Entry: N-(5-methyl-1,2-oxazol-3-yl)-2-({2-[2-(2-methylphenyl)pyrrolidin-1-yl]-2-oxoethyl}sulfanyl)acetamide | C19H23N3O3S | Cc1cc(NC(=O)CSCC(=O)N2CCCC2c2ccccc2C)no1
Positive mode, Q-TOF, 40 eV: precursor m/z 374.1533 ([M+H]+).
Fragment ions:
Large: [105.0701	145.1017	157.1016]
Medium: [99.0553	117.0703	128.0552	130.0778	142.0781	143.0856	160.1127	218.0998	248.1109]
CCS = 191.2
